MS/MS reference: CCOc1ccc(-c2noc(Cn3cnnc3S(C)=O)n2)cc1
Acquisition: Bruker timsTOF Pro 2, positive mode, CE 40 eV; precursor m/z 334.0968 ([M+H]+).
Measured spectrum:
strong (>30%): 147.0559 175.0872
medium (5-30%): 102.9962 119.0367 130.0075 133.0399 134.0474 162.0793
CCS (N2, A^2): 189.7
